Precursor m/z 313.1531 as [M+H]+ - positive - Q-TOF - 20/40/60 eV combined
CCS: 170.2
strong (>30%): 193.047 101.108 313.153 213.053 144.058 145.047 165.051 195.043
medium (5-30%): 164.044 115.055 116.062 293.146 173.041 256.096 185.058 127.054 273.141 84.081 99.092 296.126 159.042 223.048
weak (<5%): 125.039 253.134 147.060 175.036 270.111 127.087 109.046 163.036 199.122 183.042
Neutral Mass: 312.1449
Precursor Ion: C16H20F3N2O+
Fragments: 213.053 C11H8F3O+; 193.047 C11H7F2O+; 101.108 C5H13N2+
Formula: C16H19F3N2O
Rdbe: 7
Groups: amide, secondary amine, benzene ring, piperazine, trifluoromethyl
Smiles: CC1CNCCN1C(=O)C1CC1c1ccccc1C(F)(F)F
